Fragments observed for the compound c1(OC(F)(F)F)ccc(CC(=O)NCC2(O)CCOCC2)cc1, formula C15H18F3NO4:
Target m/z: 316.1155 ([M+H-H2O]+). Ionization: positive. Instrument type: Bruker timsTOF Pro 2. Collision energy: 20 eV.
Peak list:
79.0542  3 | 84.0811  20 | 96.0811  15 | 97.0651  84 | 114.0917  22 | 175.0368  8 | 220.0583  18 | 286.1052  46 | 298.1049  9 | 316.1157  100
